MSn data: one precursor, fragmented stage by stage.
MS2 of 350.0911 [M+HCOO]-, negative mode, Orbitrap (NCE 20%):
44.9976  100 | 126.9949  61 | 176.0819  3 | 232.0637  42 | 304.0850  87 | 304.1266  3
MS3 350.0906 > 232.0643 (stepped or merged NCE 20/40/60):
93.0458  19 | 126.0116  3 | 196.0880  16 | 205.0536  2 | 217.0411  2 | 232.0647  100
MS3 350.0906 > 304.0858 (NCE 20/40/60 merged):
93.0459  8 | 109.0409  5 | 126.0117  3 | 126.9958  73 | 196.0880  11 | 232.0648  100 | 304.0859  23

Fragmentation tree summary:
C16H17ClN3O4- -(C4H6O4)-> C12H11ClN3-
C16H17ClN3O4- -(CH2O2)-> C15H15ClN3O2-
MolecularFormula: C15H16ClN3O2
SMILES: Cc1cc(CNC(=O)C(C)Oc2cccc(Cl)c2)ncn1
